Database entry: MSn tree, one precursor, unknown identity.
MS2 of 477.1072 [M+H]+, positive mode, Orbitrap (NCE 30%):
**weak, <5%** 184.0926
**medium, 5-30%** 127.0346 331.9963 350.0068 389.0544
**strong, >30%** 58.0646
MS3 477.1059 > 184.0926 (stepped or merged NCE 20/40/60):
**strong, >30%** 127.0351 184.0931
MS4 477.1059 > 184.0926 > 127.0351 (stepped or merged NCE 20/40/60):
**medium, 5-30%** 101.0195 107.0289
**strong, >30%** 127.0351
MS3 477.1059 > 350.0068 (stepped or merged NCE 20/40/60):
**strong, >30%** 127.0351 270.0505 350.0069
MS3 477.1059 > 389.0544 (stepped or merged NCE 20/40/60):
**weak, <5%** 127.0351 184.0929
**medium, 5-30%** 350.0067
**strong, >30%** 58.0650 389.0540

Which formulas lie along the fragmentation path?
C18H23F2N4O5S2+ -(C4H14FNO2)-> C14H9FN3O3S2+
C18H23F2N4O5S2+ -(C4H8O2)-> C14H15F2N4O3S2+
Q: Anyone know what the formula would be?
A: C18H22F2N4O5S2
Q: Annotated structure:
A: N1(S(=O)(=O)Nc2cc(OC(C)C(O)CO)nc(SCc3cccc(F)c3F)n2)CCC1
